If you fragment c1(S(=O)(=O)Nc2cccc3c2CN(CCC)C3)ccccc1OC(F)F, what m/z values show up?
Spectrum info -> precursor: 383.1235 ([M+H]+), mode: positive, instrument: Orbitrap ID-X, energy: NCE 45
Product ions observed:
- strong, >30%: 133.0757 176.1308
- medium, 5-30%: 119.0726 147.0914 158.0711
- weak, <5%: 187.1230 194.0965
